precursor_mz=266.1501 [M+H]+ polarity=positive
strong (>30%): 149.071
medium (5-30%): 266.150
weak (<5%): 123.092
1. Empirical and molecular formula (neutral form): C13H19N3O3
2. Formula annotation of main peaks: 149.071 C8H9N2O+
3. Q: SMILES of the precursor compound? Cc1ccc(NC(=O)NC2(CO)CCOC2)c(C)n1
4. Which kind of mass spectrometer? Orbitrap ID-X
5. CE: NCE 20%
